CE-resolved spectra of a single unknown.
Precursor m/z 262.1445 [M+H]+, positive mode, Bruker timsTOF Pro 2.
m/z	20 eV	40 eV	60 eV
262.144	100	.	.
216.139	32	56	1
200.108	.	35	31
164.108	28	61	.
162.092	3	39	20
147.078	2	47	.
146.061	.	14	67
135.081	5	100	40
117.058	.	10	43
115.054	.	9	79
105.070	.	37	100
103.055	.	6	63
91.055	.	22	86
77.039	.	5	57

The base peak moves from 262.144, C15H20NO3+, at the lowest energy to 105.070, C8H9+, at the highest.
{"fragments": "216.139 C14H18NO+, 200.108 C13H14NO+, 164.108 C10H14NO+, 162.092 C10H12NO+, 146.061 C9H8NO+, 135.081 C9H11O+, 117.058 C8H7N+, 115.054 C9H7+", "formula": "C15H19NO3", "smiles": "COc1cccc2c1CCN(C(C(=O)O)C1CC1)C2"}
